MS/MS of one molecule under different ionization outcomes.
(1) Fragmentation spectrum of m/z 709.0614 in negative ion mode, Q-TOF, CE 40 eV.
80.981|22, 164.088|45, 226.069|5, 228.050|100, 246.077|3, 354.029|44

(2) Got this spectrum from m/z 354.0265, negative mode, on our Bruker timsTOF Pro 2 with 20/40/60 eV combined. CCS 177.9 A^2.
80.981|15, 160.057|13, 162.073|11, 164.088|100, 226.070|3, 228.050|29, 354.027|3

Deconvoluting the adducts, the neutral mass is 355.0343 from 709.0614 as [2M-H]-; 355.0338 from 354.0265 as [M-H]-.
1. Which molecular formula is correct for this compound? C15H14FNO4S2
2. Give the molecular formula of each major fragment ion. from the [M-H]- precursor, 228.050 C10H11FNO2S-, 164.088 C10H11FN-, 162.073 C10H9FN-
3. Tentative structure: Cc1cc(F)c2c(c1)CCCN2S(=O)(=O)c1cc(C(=O)O)cs1
